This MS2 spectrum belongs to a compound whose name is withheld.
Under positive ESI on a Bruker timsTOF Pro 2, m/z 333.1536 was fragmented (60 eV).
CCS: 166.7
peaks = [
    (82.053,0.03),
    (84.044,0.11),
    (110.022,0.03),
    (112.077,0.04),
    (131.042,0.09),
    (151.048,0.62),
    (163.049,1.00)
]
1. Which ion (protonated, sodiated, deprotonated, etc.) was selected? [M+H]+
2. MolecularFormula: C14H19F3N4O2
3. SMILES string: CCN1CC(C(=O)N(C)Cc2nccn2CC(F)(F)F)CC1=O
